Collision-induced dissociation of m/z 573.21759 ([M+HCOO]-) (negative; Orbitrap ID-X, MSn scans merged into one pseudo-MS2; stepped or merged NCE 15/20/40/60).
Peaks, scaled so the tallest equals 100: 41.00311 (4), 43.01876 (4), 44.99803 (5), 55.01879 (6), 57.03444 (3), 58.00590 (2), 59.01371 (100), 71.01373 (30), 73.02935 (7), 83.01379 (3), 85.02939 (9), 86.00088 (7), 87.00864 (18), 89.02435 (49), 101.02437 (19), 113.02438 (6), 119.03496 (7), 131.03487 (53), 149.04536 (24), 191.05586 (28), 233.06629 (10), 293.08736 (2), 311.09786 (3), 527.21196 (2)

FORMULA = C25H36O12
GROUPS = alcohol; glycoside; alkyne
SMILES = OCC=CC#CC#CC=CCCC(CCO)OC1OC(CO)C(O)C(O)C1OC1OCC(O)C(O)C1O
NAME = Coreoside b
